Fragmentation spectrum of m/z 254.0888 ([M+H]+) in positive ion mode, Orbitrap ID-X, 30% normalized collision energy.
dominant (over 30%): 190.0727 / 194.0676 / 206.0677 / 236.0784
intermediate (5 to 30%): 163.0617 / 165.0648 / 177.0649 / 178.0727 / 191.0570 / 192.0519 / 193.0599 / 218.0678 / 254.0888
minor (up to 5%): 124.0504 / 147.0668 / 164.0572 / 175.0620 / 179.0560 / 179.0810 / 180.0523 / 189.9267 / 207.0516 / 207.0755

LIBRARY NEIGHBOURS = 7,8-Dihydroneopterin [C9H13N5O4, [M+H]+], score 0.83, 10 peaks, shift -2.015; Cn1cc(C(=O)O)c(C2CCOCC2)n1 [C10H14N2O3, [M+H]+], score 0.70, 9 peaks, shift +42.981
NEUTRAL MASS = 253.0811
CANDIDATE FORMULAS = C9H17ClFN3S (-0.2 ppm), C9H11N5O4 (+1.7 ppm), C9H19NO3S2 (+3.5 ppm), C12H10F3N3 (-4.6 ppm); 7 CHNOPSFCl formulas within 5 ppm
FORMULA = C9H11N5O4
NEUTRAL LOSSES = H2O (water) to 236.0784
NAME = neopterin
SMILES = Nc1nc(=O)c2nc(C(O)C(O)CO)cnc2[nH]1
